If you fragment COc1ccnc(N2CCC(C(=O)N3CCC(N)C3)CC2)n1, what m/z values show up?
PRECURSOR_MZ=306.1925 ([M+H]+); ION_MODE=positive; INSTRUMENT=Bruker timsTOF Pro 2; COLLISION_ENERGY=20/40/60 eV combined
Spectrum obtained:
> 30 %: 138.0673; 192.1142; 220.1093; 306.1935 | 5–30 %: 109.0405; 164.0828 | ≤ 5 %: 176.0828; 190.0984
CCS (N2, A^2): 171.7
